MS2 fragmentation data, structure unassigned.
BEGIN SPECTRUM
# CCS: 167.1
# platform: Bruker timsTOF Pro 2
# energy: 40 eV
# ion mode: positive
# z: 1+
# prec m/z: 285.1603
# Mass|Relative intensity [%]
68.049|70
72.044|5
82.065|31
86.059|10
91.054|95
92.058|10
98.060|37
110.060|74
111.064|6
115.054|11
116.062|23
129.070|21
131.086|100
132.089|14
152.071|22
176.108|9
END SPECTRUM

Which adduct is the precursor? [M+H]+
Monoisotopic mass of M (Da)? 284.1525
Looking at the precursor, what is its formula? C17H21N2O2+
MS2 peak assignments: 131.086 C10H11+, 110.060 C6H8NO+, 91.054 C7H7+
Propose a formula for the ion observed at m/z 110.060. C6H8NO+
Single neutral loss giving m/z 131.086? C7H10N2O2
Do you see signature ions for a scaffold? 91.054 = benzyl/tropylium
Molecular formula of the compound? C17H20N2O2
How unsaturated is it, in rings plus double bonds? 9
What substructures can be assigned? amide, benzene ring
SMILES: c1ccccc1C1CC(C(=O)NCc2c(C)noc2C)C1
What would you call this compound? N-[(3,5-dimethyl-1,2-oxazol-4-yl)methyl]-3-phenylcyclobutane-1-carboxamide
